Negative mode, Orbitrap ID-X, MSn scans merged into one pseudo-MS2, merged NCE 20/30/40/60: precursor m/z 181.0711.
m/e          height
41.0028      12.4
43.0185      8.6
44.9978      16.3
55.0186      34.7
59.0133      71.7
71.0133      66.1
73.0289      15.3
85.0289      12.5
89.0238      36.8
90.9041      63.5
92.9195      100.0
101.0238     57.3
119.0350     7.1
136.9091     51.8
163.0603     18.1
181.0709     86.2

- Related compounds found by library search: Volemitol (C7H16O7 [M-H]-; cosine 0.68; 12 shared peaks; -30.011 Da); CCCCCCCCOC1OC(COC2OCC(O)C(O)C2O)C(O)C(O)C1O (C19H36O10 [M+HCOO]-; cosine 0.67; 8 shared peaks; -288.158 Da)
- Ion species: [M-H]-
- Which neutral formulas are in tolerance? C5H9F3N4 (+2.4 ppm), C6H14O6 (-3.6 ppm), C7H15FO2S (+3.8 ppm)
- What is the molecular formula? C6H14O6
- For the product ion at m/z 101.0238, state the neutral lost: C2H8O3
- State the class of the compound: Organic oxygen compounds > Organooxygen compounds > Carbohydrates and carbohydrate conjugates
- Where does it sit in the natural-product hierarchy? Carbohydrates; Saccharides
- Structure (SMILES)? OCC(O)C(O)C(O)C(O)CO
